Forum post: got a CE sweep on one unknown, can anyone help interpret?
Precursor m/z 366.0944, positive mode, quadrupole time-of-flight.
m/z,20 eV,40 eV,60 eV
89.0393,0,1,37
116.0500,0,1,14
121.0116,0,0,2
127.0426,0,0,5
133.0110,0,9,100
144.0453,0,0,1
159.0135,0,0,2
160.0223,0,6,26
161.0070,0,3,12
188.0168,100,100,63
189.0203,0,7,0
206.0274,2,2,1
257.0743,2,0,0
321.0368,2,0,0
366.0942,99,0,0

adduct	[M+H]+
fragments	188.0168 C10H6NOS+; 160.0223 C9H6NS+
formula	C16H19N3O3S2
smiles	CCNS(=O)(=O)C1CCN(C(=O)c2ncsc2-c2ccccc2)C1
